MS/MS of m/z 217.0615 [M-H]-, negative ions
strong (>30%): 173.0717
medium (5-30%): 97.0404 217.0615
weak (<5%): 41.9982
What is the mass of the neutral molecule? 218.0691
Candidate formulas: C9H12F2N2S (-0.7 ppm), C11H10N2O3 (-1.7 ppm), C7H14F3O2P (+2.0 ppm), C6H11ClN6O (+2.2 ppm); 6 CHNOPSFCl formulas within 5 ppm
Formula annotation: C11H10N2O3
Write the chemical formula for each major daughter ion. 173.0717 C10H9N2O-, 97.0404 C4H5N2O-
Are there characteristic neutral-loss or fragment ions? 41.9982 = cyanate
Assigned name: 3-(5-methyl-2-oxo-2,3-dihydro-1H-imidazol-1-yl)benzoic acid
Give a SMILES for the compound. Cc1c[nH]c(=O)n1-c1cccc(C(=O)O)c1
Instrument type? Orbitrap ID-X
Energy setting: NCE 20%
